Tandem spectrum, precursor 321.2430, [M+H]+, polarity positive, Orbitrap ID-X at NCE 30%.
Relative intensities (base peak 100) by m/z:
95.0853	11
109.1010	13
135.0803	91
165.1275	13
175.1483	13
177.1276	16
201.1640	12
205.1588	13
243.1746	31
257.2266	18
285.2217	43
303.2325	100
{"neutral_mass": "320.2351", "precursor_ion": "C20H33O3+", "fragments": "303.2325 C20H31O2+; 285.2217 C20H29O+; 135.0803 C9H11O+", "neutral_losses": "H2O (water) to 303.2325, H4O2 (two waters) to 285.2217", "formula": "C20H32O3", "groups": "carboxylic acid, ketone", "smiles": "C1(C)=CC(=O)CC2C1(C)CCC(C)C2(C)CCC(C)CC(=O)O", "name": "DITERPENE DERIV 329", "main_family": "Asteraceae"}
